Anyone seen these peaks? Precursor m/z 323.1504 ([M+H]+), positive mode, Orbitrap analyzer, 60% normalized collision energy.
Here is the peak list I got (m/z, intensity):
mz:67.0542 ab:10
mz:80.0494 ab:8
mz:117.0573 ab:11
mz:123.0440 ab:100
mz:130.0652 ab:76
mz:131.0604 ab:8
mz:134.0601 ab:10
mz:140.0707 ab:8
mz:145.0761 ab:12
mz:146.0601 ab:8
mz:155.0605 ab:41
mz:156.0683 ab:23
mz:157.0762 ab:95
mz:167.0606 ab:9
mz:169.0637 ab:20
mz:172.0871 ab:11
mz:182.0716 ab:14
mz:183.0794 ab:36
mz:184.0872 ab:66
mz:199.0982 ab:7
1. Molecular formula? C18H18N4O2
2. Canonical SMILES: Cc1cc(C(=O)N2CCc3[nH]cnc3C2c2cccnc2)oc1C
